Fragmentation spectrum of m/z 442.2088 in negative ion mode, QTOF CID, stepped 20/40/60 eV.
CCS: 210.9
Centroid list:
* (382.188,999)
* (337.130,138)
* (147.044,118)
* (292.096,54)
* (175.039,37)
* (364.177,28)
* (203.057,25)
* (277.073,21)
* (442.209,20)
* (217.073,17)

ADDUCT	[M+HCOO]-
NEUTRAL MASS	397.2114
FORMULA	C21H27N5O3
GROUPS	amide, methoxy, tertiary amine, benzene ring, pyridine, pyrazole
SMILES	COc1cccc(CN(CCN(C)C)C(=O)c2cnc3c(cnn3C)c2OC)c1
